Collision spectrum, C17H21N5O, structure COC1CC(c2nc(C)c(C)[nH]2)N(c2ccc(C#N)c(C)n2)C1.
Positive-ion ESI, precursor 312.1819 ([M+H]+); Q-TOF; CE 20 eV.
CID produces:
**LARGE [30-100%]** 147.0921 [C9H11N2+] 216.1134 [C12H14N3O+] 312.1820 [C17H22N5O+]
**MEDIUM [5-30%]** 280.1565 [C16H18N5+] 190.0978 [C10H12N3O+] 97.0765 [C5H9N2+] 184.0872 [C11H10N3+] 179.1183 [C10H15N2O+]
CCS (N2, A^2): 179.4
